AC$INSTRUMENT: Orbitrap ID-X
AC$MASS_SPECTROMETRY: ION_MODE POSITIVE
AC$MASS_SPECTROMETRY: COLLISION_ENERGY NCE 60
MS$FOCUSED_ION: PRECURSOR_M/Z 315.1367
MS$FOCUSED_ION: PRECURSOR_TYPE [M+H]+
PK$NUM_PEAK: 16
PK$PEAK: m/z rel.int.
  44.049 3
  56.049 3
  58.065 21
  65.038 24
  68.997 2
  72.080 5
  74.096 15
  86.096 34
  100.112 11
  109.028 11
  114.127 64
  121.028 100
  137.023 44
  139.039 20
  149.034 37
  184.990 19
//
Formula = C14H22N2O4S
Smiles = CCN(CC)C(C)CNS(=O)(=O)c1ccc2c(c1)OCO2
